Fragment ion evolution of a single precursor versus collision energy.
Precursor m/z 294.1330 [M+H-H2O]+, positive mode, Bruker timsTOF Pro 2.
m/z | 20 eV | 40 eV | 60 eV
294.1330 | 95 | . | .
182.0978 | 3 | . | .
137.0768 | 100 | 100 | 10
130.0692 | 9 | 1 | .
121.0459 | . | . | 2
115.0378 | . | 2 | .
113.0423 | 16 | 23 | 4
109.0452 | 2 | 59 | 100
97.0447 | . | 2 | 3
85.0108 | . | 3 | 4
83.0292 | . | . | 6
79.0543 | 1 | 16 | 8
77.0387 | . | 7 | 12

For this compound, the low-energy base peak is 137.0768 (C9H10F+) and the high-energy base peak is 109.0452 (C7H6F+).
Q: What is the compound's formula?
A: C16H22FNO2S
Q: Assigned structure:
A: CC(C)(C(=O)NCC1(O)CCSCC1)c1ccc(F)cc1
